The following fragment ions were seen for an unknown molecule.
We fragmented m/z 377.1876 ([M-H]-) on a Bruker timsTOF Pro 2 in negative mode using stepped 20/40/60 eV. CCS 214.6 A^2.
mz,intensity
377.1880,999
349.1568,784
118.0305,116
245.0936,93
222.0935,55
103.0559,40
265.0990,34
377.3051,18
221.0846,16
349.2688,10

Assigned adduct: [M-H]-. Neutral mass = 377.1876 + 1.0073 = 378.1949 Da.
Even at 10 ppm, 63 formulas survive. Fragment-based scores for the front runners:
C14H28FN6O3P +1.1 ppm, 98%
C23H26N2O3 +1.4 ppm, 99%
C13H24F2N8O3 +2.5 ppm, 98%
We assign C23H26N2O3, which fits the MS/MS peaks best (+1.4 ppm; RDBE = 12).
The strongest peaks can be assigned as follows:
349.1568 C21H21N2O3-, loss of ethylene (C2H4)
245.0936 C13H13N2O3-, loss of C10H12
222.0935 C15H12NO-, loss of C8H13NO2
118.0305 C7H4NO-, loss of C16H21NO2
103.0559 C8H7-, loss of C15H18N2O3
Matched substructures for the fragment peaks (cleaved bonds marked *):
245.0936 *C(=O)Nc1ccc(C(=O)NC2CCOCC2)cc1
So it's O=C(Nc1ccc(C(=O)NC2CCOCC2)cc1)c1ccc(C2CCC2)cc1, which fits C23H26N2O3.
